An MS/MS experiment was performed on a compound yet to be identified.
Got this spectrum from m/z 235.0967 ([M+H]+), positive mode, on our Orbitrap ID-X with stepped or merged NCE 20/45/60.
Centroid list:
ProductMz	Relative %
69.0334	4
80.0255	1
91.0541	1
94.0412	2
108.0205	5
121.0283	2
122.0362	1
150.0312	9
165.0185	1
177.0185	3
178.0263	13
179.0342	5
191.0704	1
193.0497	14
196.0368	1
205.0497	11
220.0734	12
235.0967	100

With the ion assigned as [M+H]+, the free molecule has mass 235.0967 - 1.0073 = 234.0894.
At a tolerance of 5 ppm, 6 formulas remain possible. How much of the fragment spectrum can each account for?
C13H14O4 +0.9 ppm, 99%
C11H16F2OS +1.8 ppm, 89%
C6H14N6O2S -2.0 ppm, 28%
Result: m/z 108.0205 explained (C6H4O2+, C13H14O4); not explained (C11H16F2OS).
Highest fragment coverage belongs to C13H14O4, which deviates by +0.9 ppm and has RDBE 7.
Here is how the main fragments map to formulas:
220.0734 C12H12O4+, loss of a methyl radical (CH3)
205.0497 C11H9O4+, loss of C2H6
193.0497 C10H9O4+, loss of C3H6
178.0263 C9H6O4+, loss of C4H9
150.0312 C8H6O3+, loss of C5H9O
The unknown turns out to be Antibiotic LL-D253gamma; its formula is C13H14O4 and its SMILES is COc1cc2c(c3c1C(=O)CC(C)O3)CCO2.
